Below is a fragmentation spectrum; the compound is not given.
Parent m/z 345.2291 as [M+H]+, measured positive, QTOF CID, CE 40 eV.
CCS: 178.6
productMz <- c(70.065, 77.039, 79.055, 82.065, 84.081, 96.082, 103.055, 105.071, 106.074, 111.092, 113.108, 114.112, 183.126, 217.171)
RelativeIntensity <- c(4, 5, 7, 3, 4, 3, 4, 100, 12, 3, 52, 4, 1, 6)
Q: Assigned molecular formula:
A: C19H28N4O2
Q: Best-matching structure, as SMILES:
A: COC(C)c1noc(CN2CCCN(C(C)c3ccccc3)CC2)n1
Q: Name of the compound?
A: 1-{[3-(1-methoxyethyl)-1,2,4-oxadiazol-5-yl]methyl}-4-(1-phenylethyl)-1,4-diazepane
